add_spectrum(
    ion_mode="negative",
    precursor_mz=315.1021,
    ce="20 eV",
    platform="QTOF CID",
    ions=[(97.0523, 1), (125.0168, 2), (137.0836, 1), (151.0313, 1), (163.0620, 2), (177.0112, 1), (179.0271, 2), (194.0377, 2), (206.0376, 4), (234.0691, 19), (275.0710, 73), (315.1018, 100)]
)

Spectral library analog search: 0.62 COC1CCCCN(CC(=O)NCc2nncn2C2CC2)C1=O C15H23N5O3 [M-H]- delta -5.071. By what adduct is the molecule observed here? [M-H]-. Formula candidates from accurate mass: C11H14F2N6O3 (-0.5 ppm), C16H17ClN4O (+0.9 ppm), C13H17F5O3 (-1.3 ppm), C14H21O6P (+5.7 ppm), C15H22FO2PS (+10.0 ppm); 63 CHNOPSFCl formulas within 10 ppm. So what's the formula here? C16H17ClN4O. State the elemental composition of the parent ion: C16H16ClN4O-. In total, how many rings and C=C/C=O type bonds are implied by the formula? 10. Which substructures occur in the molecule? amide; benzene ring; aryl chloride. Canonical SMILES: O=C(NCc1nncn1C1CC1)C1CC1c1cccc(Cl)c1. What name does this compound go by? rac-(1R,2R)-2-(3-chlorophenyl)-N-[(4-cyclopropyl-4H-1,2,4-triazol-3-yl)methyl]cyclopropane-1-carboxamide.
